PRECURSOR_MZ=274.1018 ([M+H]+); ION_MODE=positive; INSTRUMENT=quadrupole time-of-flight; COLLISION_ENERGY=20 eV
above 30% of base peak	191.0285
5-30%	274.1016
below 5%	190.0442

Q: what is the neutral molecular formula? C14H15N3OS. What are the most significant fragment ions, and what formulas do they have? 191.0285 C9H7N2OS+. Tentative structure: c1(-c2cccs2)nn(C)cc1C(=O)N1CC2(CC2)C1.
